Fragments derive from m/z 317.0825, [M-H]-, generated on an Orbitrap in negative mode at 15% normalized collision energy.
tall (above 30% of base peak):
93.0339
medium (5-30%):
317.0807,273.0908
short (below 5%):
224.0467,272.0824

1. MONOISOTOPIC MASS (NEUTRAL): 318.0892
2. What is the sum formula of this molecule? C20H14O4
3. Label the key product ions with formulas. 273.0908 C19H13O2-; 93.0339 C6H5O-
4. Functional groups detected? lactone, phenol, benzene ring
5. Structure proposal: O=C1OC(c2ccc(O)cc2)(c2ccc(O)cc2)c2ccccc21
6. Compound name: phenolphthalein
